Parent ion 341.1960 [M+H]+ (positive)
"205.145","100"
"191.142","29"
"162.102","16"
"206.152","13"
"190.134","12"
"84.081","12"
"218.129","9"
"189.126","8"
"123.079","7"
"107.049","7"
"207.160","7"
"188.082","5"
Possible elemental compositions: C19H32OS2 (-2.2 ppm), C12H29N4O5P (+3.4 ppm), C19H24N4O2 (-3.5 ppm), C15H20N10 (+4.4 ppm); 21 CHNOPSFCl formulas within 5 ppm. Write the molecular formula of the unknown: C19H24N4O2. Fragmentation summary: 205.145 C11H17N4+, 191.142 C11H17N3+, 162.102 C9H12N3+. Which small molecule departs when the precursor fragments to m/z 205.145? C8H8O2. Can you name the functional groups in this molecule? amide, benzene ring, piperidine, pyrimidine. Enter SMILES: Cc1cc(CNC(=O)COc2ccccc2)nc(N2CCCCC2)n1. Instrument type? Orbitrap ID-X. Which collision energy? 60% (normalized).
